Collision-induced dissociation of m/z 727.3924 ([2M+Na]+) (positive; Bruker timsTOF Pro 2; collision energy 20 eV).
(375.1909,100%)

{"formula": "C19H24N6O", "fragments": "375.1909 C19H24N6NaO+"}
